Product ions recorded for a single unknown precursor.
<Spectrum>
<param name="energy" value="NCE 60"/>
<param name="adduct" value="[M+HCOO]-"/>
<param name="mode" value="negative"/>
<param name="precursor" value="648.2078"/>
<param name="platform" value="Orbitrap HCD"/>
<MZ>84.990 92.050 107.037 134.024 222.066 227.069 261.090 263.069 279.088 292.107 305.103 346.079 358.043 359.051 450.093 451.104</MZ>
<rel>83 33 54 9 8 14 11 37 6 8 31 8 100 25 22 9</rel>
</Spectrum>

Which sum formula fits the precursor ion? C33H29F3N5O6-. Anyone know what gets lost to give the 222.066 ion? C20H21F3N2O5. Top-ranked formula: C32H28F3N5O4. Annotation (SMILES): CCOc1ccc(-n2c(C(C)N(Cc3cccnc3)C(=O)Cc3ccc(OC(F)(F)F)cc3)nc3ncccc3c2=O)cc1.
